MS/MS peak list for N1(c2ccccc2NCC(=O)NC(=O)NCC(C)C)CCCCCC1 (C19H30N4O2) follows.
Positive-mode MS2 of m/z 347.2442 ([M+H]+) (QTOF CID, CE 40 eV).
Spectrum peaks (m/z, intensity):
119.0608=102 <C7H7N2+> / 121.0765=76 <C7H9N2+> / 132.0688=93 <C8H8N2+> / 133.0767=252 <C8H9N2+> / 145.0772=130 <C9H9N2+> / 146.0840=82 <C9H10N2+> / 147.0920=94 <C9H11N2+> / 172.1123=38 <C12H14N+> / 187.1239=162 <C12H15N2+> / 188.1313=201 <C12H16N2+> / 190.1470=176 <C12H18N2+> / 203.1551=1000 <C13H19N2+> / 231.1488=34 <C14H19N2O+> / 248.1765=61 <C14H22N3O+> / 272.1395=36 <C15H18N3O2+> / 274.1556=668 <C15H20N3O2+>
CCS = 190.7
